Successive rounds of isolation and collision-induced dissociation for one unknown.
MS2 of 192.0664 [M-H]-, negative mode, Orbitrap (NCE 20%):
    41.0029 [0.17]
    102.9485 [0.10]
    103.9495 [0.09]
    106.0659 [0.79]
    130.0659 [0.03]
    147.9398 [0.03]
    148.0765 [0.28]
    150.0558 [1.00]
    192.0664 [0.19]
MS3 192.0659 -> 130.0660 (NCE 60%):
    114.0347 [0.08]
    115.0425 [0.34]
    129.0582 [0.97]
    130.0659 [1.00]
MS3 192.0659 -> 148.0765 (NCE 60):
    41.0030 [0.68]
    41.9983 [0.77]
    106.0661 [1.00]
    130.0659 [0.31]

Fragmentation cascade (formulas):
C10H10NO3- -(CH2O3)-> C9H8N-
C10H10NO3- -(CO2)-> C9H10NO-
Formula	C10H11NO3
Smiles	CC(=O)Nc1c(C)cccc1C(=O)O
Name	2-Acetamido-3-methylbenzoic acid
